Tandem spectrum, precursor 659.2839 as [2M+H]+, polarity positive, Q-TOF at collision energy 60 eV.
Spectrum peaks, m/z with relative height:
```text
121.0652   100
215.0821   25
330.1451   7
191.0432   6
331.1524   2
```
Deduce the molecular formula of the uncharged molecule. C17H19N3O4. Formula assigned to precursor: C34H39N6O8+. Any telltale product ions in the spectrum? 121.0652 = methoxybenzyl. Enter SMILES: COc1ccc(Cn2cc(C(=O)N3CCC(C(=O)O)C3)cn2)cc1. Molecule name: 1-{1-[(4-methoxyphenyl)methyl]-1H-pyrazole-4-carbonyl}pyrrolidine-3-carboxylic acid.
